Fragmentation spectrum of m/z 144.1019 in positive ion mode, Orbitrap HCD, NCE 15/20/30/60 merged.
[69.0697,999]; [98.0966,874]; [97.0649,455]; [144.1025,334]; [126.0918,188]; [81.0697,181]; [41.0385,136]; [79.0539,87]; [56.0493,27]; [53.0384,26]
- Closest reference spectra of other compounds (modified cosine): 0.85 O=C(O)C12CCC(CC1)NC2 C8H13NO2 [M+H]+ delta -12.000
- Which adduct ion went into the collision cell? [M+H]+
- what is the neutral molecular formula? C7H13NO2
- Assign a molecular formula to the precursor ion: C7H14NO2+
- Peak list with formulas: 98.0966 C6H12N+; 97.0649 C6H9O+; 69.0697 C5H9+
- Write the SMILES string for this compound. NCC1(C(=O)O)CCCC1
